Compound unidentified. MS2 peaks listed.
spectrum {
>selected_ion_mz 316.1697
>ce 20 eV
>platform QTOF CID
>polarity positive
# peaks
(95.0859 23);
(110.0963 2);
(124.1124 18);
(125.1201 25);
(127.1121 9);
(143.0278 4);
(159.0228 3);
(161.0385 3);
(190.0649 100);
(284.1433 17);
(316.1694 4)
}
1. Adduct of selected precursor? [M+H]+
2. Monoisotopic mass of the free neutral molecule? 315.1617
3. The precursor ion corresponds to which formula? C14H26N3O3S+
4. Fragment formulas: 284.1433 C13H22N3O2S+, 143.0278 C5H7N2OS+, 127.1121 C8H15O+, 125.1201 C8H15N+, 124.1124 C8H14N+, 95.0859 C7H11+
5. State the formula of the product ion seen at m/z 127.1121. C8H15O+
6. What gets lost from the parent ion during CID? CH4O (methanol) to 284.1433
7. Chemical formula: C14H25N3O3S
8. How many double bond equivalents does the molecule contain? 4
9. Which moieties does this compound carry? methoxy, sulfonamide, imidazole
10. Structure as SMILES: O=S(=O)(c1cn(C)c(C)n1)N(C)C1CC(C)(OC)C1(C)C
